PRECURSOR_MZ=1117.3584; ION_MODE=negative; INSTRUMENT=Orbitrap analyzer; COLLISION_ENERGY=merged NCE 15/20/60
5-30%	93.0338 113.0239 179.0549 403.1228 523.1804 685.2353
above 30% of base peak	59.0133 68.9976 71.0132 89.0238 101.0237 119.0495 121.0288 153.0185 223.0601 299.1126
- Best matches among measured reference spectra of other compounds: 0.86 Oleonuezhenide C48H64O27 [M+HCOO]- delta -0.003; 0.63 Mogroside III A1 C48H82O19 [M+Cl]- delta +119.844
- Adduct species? [M+HCOO]-
- Provide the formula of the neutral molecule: C48H64O27
- The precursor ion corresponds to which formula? C49H65O29-
- Key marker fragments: 113.0239 = hexuronic-acid or hexose ring fragment; 59.0133 = acetate or sugar cross-ring ion
- Superclass/class: Lipids and lipid-like molecules / Saccharolipids
- State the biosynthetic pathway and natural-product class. Terpenoids / Monoterpenoids
- Which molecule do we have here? GI-3
- Suggested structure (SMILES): CC=C1C(OC2OC(CO)C(O)C(O)C2O)OC=C(C(=O)OC)C1CC(=O)OCC1OC(OCCc2ccc(OC(=O)CC3C(C(=O)OC)=COC(OC4OC(CO)C(O)C(O)C4O)C3=CC)cc2)C(O)C(O)C1O
- Isolated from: Ligustrum lucidum, Fraxinus excelsior, Fraxinus angustifolia
